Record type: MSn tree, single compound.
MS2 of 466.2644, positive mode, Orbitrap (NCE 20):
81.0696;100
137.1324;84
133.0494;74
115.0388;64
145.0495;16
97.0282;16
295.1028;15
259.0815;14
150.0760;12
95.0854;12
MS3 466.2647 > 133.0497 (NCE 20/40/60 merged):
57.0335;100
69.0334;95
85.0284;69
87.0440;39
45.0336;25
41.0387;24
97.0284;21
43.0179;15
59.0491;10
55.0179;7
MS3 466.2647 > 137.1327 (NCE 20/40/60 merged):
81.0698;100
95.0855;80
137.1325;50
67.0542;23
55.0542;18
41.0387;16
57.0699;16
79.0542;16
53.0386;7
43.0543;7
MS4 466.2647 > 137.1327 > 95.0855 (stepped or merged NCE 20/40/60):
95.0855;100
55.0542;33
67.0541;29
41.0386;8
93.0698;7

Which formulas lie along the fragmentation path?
C21H40NO10+ -(C16H31NO6)-> C5H9O4+
C21H40NO10+ -(C11H23NO10)-> C10H17+ -(C3H6)-> C7H11+
ADDUCT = [M+NH4]+
FORMULA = C21H36O10
CLASS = Prenol lipids / Terpene glycosides
NP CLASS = Terpenoids; Monoterpenoids; Acyclic monoterpenoids
SMILES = CC(C)=CCCC(C)=CCOC1OC(COC2OCC(O)(CO)C2O)C(O)C(O)C1O
MAIN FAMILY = Hypoxidaceae
